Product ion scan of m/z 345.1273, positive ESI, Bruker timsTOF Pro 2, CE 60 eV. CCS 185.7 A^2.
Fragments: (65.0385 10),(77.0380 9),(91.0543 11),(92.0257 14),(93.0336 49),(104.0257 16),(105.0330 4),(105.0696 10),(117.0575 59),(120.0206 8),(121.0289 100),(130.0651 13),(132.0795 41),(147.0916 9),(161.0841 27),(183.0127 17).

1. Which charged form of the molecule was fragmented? [M+H]+
2. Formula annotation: C18H20N2O3S
3. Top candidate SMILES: CN1CCN(C(=O)c2ccc(S(C)(=O)=O)cc2)c2ccccc2C1
